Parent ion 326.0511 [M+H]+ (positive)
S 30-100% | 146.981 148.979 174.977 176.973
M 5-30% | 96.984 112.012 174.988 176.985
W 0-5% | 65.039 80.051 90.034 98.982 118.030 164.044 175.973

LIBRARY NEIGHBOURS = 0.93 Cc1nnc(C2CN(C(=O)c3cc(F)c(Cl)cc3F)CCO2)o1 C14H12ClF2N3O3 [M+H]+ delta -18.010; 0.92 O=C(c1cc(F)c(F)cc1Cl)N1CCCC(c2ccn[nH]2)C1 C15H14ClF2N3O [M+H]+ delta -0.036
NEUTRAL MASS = 325.0430
FORMULA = C14H10ClF2N3O2
FRAGMENTS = 174.977 C7H2ClF2O+; 146.981 C6H2ClF2+; 112.012 C6H2F2+
SMILES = NC(=O)Nc1cccc(NC(=O)c2cc(F)c(F)cc2Cl)c1
INSTRUMENT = Bruker timsTOF Pro 2
COLLISION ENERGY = 60 eV
CCS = 171.5
